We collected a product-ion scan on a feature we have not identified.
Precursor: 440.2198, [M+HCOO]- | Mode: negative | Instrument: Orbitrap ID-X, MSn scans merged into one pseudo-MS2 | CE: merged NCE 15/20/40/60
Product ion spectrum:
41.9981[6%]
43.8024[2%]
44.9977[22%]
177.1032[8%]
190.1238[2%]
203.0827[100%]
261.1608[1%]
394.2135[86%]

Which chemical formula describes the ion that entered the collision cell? C24H30N3O5-. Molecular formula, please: C23H29N3O3. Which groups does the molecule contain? amide, alcohol, tertiary amine, benzene ring, piperidine. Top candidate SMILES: CC(NC(=O)C(c1ccccc1)N1CCC(O)CC1)C(=O)NCc1ccccc1.
